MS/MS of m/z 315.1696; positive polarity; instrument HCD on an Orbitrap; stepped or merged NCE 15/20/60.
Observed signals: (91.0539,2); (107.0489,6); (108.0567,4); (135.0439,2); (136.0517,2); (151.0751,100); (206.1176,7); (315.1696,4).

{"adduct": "[M+H]+", "formula": "C18H22N2O3", "name": "4-({1-[(2,3-dimethoxyphenyl)methyl]azetidin-3-yl}oxy)-2-methylpyridine", "smiles": "COc1cccc(CN2CC(Oc3ccnc(C)c3)C2)c1OC"}
